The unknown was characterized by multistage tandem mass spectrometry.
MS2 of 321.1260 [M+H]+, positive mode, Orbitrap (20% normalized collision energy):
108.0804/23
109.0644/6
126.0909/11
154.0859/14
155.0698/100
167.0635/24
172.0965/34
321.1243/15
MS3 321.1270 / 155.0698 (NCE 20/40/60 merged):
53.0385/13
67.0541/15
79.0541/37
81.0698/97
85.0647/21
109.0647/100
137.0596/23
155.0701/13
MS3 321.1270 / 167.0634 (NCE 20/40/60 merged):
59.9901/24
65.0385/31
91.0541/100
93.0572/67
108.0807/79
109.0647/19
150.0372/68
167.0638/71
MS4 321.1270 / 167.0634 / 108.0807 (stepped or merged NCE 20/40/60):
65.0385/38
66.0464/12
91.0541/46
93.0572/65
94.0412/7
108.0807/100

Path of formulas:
C16H21N2O3S+, minus C8H10N2S gives C8H11O3+
C16H21N2O3S+, minus C8H10O3 gives C8H11N2S+, minus CHNS gives C7H10N+
Based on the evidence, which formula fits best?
C16H20N2O3S
Molecular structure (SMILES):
Cc1cccc(NC(=S)NC(=O)CC2CC(C)(C)OC2=O)c1
